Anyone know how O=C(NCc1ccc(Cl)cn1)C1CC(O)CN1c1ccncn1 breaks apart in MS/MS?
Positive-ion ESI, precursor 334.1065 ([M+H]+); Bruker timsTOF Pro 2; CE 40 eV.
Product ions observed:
LOW ABUNDANCE | 120.0559 [C6H6N3+] 108.0564 [C5H6N3+] 121.0635
LESS ABUNDANT | 136.0880
ABUNDANT | 164.0825 [C8H10N3O+] 146.0721 [C8H8N3+]
CCS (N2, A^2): 181.1
